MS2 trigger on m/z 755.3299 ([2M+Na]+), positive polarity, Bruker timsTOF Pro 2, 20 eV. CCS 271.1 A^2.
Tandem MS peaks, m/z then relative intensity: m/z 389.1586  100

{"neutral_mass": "366.1692", "formula": "C20H22N4O3", "precursor_ion": "C40H44N8NaO6+", "fragments": "389.1586 C20H22N4NaO3+"}
